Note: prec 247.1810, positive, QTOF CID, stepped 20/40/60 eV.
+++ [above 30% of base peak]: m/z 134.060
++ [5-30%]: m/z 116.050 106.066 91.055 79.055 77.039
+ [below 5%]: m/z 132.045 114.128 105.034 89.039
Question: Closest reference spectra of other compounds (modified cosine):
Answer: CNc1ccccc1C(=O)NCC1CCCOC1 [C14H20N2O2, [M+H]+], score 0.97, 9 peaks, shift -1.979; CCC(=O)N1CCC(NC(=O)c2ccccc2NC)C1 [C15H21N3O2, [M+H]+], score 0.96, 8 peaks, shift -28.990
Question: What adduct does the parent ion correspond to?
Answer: [M+H]+
Question: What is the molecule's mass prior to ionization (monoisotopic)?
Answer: 246.1732
Question: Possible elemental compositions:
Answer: C15H22N2O (+2.1 ppm), C13H27O2P (-4.6 ppm), C14H27ClO (-5.4 ppm), C8H19FN8 (+8.3 ppm); 5 CHNOPSFCl formulas within 10 ppm
Question: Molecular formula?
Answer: C15H22N2O
Question: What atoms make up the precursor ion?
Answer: C15H23N2O+
Question: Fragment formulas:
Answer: 134.060 C8H8NO+, 116.050 C8H6N+, 77.039 C6H5+
Question: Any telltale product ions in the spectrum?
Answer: 77.039 = phenyl
Question: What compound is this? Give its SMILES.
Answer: CNc1ccccc1C(=O)N1CCC(C)CC1C
